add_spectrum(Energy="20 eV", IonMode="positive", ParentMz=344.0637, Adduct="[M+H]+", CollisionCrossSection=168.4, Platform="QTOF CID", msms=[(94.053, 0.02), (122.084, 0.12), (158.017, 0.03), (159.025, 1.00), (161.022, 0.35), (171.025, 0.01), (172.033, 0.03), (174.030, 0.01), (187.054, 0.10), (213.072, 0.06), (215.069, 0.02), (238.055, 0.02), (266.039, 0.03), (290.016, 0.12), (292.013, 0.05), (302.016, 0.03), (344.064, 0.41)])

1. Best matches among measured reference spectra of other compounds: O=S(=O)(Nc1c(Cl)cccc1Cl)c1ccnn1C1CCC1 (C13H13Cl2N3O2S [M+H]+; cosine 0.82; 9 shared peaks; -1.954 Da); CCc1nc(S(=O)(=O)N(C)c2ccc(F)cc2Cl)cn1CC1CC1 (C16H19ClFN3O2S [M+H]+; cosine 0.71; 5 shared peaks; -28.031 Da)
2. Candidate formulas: C8H10F4N7O2P (-1.6 ppm), C14H15ClFN3O2S (+2.0 ppm), C10H13F4N5S2 (+4.6 ppm), C9H17F4NO4S2 (+8.5 ppm); 103 CHNOPSFCl formulas within 10 ppm
3. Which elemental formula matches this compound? C14H15ClFN3O2S
4. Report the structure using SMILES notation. Cc1cc(F)cc(Cl)c1NS(=O)(=O)c1ccnn1C1CCC1
